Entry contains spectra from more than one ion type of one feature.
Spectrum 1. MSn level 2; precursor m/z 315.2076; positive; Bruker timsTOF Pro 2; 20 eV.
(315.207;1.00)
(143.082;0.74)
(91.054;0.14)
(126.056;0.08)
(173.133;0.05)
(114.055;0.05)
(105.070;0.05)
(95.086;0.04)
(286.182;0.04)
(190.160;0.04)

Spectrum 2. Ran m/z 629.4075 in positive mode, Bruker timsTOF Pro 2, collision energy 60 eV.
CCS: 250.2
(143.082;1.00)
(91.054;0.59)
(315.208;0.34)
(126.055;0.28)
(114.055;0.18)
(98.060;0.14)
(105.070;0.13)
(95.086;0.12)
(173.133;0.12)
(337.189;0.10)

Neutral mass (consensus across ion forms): 314.2003 from 315.2076 as [M+H]+, 314.2001 from 629.4075 as [2M+H]+
{"formula": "C19H26N2O2", "fragments": "from the [M+H]+ precursor, 173.133 C13H17+; 143.082 C6H11N2O2+; 126.056 C6H8NO2+; 114.055 C5H8NO2+; 91.054 C7H7+", "smiles": "O=C1CCC(C(=O)NC2CCCCC2Cc2ccccc2)CN1"}
